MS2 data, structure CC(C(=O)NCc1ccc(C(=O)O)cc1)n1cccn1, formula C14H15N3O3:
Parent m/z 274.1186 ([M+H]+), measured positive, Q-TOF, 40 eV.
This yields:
#Ion m/z,Abundance,Ion
68.0495,4,C4H6N+
69.0447,3,C3H5N2+
77.0390,9,C6H5+
79.0543,3,C6H7+
95.0606,52,C5H7N2+
107.0495,100,C7H7O+
135.0443,97,C8H7O2+
229.0974,2,
CCS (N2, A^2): 168.1
